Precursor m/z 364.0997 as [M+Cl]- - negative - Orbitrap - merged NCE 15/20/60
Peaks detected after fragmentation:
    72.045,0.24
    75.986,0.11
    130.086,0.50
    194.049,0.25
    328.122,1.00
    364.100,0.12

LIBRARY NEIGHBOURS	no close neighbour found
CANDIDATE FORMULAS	C11H19F4N5S (+1.7 ppm), C15H23NO5S (+1.8 ppm), C12H22ClF2N3O3 (-4.5 ppm); 21 CHNOPSFCl formulas within 5 ppm
FORMULA	C15H23NO5S
SMILES	COc1ccc(CCS(=O)(=O)NCC2(O)CCOCC2)cc1
